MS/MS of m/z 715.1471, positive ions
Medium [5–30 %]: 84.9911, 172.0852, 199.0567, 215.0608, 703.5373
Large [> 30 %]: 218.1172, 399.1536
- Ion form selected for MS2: [2M+H]+
- What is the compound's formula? C16H12FN5O2S
- Which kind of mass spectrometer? Bruker timsTOF Pro 2
- Which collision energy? 20/40/60 eV combined
- Collision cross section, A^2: 262.4
